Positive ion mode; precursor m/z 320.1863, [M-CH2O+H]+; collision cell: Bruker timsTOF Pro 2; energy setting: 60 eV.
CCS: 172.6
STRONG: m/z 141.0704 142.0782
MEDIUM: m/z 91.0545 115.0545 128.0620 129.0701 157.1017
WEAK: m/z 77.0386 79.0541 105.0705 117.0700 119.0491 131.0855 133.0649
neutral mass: 349.1903
formula: C20H23N5O
fragments: 142.0782 C11H10+, 141.0704 C11H9+, 91.0545 C7H7+
groups: amide, benzene ring, piperidine, pyrimidine
smiles: O=C(Cc1nc2ncccn2n1)N1CCC(CCc2ccccc2)CC1
name: 1-[4-(2-phenylethyl)piperidin-1-yl]-2-{[1,2,4]triazolo[1,5-a]pyrimidin-2-yl}ethan-1-one
